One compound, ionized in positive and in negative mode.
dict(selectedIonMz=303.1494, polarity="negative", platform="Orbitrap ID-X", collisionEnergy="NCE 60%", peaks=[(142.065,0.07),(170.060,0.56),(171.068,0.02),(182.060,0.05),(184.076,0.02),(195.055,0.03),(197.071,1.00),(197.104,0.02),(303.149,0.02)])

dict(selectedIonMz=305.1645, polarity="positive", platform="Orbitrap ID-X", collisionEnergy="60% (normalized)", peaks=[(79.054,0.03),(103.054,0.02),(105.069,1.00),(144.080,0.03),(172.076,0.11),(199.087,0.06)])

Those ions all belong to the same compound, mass 304.1567 from 303.1494 as [M-H]-, 304.1572 from 305.1645 as [M+H]+.
Determine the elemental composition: C20H20N2O
What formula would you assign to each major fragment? from the [M+H]+ precursor, 199.087 C12H11N2O+, 172.076 C11H10NO+, 105.069 C8H9+
Compound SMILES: Cc1ccc(CN2CCc3[nH]c4ccccc4c(=O)c3C2)cc1
